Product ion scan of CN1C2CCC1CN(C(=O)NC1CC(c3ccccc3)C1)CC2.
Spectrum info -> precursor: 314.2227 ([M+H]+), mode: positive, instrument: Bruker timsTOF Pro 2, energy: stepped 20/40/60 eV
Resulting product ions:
Mz: 81.071; height: 4; label: C6H9+ | Mz: 91.055; height: 4; label: C7H7+ | Mz: 96.082; height: 4; label: C6H10N+ | Mz: 98.098; height: 5; label: C6H12N+ | Mz: 99.056; height: 4; label: C4H7N2O+
Mz: 111.056; height: 8; label: C5H7N2O+ | Mz: 113.072; height: 5; label: C5H9N2O+ | Mz: 113.108; height: 5; label: C6H13N2+ | Mz: 125.072; height: 4; label: C6H9N2O+ | Mz: 131.087; height: 3; label: C10H11+
Mz: 139.124; height: 3; label: C8H15N2+ | Mz: 141.139; height: 11; label: C8H17N2+ | Mz: 152.095; height: 3; label: C8H12N2O+ | Mz: 167.119; height: 82; label: C9H15N2O+ | Mz: 314.223; height: 100; label: C19H28N3O+
Ion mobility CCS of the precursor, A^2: 184.6
